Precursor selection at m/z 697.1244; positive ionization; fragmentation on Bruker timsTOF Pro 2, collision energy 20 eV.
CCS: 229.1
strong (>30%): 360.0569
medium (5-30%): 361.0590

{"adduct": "[2M+Na]+", "neutral_mass": "337.0674", "formula": "C15H10F3N3O3"}
